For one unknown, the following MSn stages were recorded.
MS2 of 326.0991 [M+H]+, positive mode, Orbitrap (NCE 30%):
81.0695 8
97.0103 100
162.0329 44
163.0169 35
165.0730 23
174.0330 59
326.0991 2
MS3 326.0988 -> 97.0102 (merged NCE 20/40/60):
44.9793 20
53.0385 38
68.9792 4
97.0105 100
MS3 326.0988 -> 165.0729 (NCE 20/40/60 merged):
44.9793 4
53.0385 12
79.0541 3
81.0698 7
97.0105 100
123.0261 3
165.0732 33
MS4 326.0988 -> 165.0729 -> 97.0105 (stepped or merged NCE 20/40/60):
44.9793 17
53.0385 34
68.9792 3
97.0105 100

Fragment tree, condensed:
C14H20N3O2S2+ -(C9H15N3O2S)-> C5H5S+
C14H20N3O2S2+ -(C4H7N3O2S)-> C10H13S+ -(C5H8)-> C5H5S+
What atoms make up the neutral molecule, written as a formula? C14H19N3O2S2. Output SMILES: Cn1cnc(S(=O)(=O)NCC2(c3cccs3)CCCC2)c1.
